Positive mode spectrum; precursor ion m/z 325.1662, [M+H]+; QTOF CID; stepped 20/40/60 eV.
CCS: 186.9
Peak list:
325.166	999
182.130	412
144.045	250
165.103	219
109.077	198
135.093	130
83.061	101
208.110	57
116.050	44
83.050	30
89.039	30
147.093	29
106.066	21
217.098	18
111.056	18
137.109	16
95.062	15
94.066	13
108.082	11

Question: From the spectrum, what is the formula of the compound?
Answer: C18H20N4O2
Question: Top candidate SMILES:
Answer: Cn1cncc1C1CC(NC(=O)c2cc3ccccc3[nH]2)CCO1
